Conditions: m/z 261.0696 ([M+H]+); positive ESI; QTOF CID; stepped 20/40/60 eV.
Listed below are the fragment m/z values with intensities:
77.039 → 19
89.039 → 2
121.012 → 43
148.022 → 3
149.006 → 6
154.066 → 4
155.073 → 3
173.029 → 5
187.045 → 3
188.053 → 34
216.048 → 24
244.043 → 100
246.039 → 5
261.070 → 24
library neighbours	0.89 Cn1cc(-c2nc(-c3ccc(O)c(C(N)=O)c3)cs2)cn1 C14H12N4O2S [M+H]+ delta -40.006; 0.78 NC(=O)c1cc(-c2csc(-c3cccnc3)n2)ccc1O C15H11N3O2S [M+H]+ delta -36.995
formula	C13H12N2O2S
precursor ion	C13H13N2O2S+
fragments	244.043 C13H10NO2S+; 216.048 C12H10NOS+; 188.053 C11H10NS+
diagnostic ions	77.039 = phenyl
groups	amide; phenol; benzene ring; thiazole
smiles	NC(=O)c1cc(-c2csc(C3CC3)n2)ccc1O
